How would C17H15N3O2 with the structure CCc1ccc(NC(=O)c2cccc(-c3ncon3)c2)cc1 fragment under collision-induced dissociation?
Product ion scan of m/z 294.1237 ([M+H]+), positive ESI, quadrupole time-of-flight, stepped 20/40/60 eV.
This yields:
90.0343|36
117.0453|22
118.0295|3
119.0609|3
120.0807|3
145.0403|20
173.0356|69
266.1293|14
294.1244|100
